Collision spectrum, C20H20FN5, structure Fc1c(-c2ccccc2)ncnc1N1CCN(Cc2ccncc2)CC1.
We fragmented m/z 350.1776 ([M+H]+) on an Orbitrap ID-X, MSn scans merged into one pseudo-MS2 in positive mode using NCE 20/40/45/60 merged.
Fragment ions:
216.0932 999 C12H11FN3+
350.1768 700 C20H21FN5+
242.1088 210 C14H13FN3+
44.0495 94 C2H6N+
80.0492 92 C5H6N+
146.0399 90
189.0822 85
175.0665 80 C10H8FN2+
